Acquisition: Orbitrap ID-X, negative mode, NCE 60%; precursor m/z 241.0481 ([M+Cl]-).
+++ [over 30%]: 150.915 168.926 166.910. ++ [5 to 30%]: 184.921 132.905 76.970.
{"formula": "C8H14O6"}
